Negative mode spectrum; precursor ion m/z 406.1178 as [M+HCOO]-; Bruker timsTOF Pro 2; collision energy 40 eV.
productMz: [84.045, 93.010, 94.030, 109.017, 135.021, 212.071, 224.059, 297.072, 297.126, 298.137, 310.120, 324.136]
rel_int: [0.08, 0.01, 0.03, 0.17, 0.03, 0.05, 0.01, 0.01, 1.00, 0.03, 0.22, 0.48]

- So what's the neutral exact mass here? 361.1193
- Formulas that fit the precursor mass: C18H20ClN3O3 (+0.8 ppm), C14H21FN3O5P (-1.9 ppm), C12H27NO7S2 (-9.1 ppm); 88 CHNOPSFCl formulas within 10 ppm
- From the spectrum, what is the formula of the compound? C18H20ClN3O3
- SMILES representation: c1(Cl)onc(C)c1CC(=O)NCc1ccc(CN2CCCC2=O)cc1
